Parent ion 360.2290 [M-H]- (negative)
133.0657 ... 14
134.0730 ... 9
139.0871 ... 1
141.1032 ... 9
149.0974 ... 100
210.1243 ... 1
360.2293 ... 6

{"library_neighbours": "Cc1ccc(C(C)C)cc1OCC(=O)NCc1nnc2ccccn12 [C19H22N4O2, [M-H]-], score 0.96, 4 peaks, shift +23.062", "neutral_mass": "361.2365", "formula": "C20H31N3O3", "smiles": "CC(=O)NC1CCCN(C(=O)NCCOc2cccc(C(C)(C)C)c2)C1", "instrument": "Bruker timsTOF Pro 2", "collision_energy": "20/40/60 eV combined", "ccs": "194.0"}
